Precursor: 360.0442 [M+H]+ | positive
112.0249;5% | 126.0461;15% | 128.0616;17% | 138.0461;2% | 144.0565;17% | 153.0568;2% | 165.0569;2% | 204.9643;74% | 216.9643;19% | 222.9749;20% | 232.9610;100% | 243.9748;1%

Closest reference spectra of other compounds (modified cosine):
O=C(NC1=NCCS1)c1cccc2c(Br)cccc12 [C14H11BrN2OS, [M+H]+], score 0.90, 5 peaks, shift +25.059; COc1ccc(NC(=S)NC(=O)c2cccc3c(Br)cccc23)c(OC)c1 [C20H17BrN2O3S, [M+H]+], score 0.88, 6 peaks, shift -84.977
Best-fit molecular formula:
C15H14BrN5O
Assign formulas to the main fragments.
216.9643 C11H6Br+; 204.9643 C10H6Br+; 128.0616 C10H8+; 126.0461 C10H6+; 112.0249 C2H2N5O+
rdbe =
11
Compound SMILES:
c1ccc2c(C(=O)Nc3nnn(CCC)n3)cccc2c1Br
Instrument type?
Orbitrap ID-X
Collision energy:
NCE 60
